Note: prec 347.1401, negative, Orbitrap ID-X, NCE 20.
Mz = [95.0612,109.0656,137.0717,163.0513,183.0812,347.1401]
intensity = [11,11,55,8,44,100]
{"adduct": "[M-H]-", "formula": "C21H20N2O3", "fragments": "183.0812 C13H11O-, 137.0717 C7H9N2O-, 109.0656 C7H9O-", "groups": "amide; alcohol; benzene ring; furan", "smiles": "CC(=NNC(=O)C(O)(c1ccccc1)c1ccccc1)c1ccc(C)o1"}
